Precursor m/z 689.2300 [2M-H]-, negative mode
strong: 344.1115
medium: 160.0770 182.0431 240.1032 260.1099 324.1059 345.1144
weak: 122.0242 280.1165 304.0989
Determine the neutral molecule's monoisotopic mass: 345.1188. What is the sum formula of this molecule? C16H18F3NO4. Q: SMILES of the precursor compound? COc1cccc(CCC(=O)N2CC(C(=O)O)C(C(F)(F)F)C2)c1. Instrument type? Bruker timsTOF Pro 2. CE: 40 eV. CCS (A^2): 242.9.
